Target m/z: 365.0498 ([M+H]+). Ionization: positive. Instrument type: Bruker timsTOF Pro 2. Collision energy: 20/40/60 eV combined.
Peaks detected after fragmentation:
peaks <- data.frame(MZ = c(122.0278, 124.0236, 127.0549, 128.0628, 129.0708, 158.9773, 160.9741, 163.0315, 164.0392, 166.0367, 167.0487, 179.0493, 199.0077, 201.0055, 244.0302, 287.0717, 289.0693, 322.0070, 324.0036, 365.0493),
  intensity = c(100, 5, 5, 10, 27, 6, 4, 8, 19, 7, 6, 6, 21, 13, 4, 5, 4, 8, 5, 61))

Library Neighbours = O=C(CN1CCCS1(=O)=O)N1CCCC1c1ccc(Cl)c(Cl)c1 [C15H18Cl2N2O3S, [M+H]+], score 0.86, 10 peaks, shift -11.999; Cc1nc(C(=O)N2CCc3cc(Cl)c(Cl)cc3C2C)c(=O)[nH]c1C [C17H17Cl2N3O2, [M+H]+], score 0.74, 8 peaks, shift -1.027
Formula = C14H18Cl2N2O3S
Groups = amide, sulfonamide, benzene ring, pyrrolidine, aryl chloride
Smiles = CN(CC(=O)N1CCCC1c1ccc(Cl)c(Cl)c1)S(C)(=O)=O
Name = N-{2-[2-(3,4-dichlorophenyl)pyrrolidin-1-yl]-2-oxoethyl}-N-methylmethanesulfonamide
